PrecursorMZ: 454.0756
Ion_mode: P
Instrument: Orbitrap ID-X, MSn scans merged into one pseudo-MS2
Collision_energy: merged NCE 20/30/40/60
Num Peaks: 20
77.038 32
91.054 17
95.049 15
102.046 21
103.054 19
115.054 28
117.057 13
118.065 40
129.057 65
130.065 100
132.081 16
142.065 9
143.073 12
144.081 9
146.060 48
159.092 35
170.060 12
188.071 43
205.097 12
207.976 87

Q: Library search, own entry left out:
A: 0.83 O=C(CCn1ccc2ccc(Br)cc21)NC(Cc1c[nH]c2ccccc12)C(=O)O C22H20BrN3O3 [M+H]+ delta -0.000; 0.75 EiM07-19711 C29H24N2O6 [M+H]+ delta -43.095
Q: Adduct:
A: [M+H]+
Q: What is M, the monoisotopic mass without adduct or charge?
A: 453.0688
Q: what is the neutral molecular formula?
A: C22H20BrN3O3
Q: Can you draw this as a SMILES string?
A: O=C(CCn1ccc2c(Br)cccc21)NC(Cc1c[nH]c2ccccc12)C(=O)O
